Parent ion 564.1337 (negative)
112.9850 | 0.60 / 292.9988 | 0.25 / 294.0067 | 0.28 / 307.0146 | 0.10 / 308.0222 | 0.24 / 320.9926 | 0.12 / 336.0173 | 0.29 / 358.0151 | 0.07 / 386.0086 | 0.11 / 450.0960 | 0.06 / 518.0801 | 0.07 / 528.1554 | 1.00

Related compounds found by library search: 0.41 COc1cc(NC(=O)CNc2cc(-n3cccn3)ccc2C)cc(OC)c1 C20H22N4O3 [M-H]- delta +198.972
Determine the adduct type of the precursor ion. [M+Cl]-
Neutral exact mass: 529.1647
Determine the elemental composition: C26H29Cl2N5O3
Give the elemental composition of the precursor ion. C26H29Cl3N5O3-
NEUTRAL_LOSSES: ClH (hydrogen chloride) to 528.1554
Identify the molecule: Bosutinib
Structure, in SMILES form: COc1cc(Nc2c(C#N)cnc3cc(OCCCN4CCN(C)CC4)c(OC)cc23)c(Cl)cc1Cl
Which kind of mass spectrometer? Orbitrap ID-X
Which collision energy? merged NCE 15/20/60
